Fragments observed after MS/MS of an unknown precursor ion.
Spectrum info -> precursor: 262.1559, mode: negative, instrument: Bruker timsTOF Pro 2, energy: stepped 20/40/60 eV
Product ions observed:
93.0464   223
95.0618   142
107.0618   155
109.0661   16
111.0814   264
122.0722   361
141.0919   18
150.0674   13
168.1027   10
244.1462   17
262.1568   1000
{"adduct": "[M-H]-", "formula": "C14H21N3O2", "smiles": "Cc1nccc(CNC(=O)C(O)C2CCCCC2)n1"}
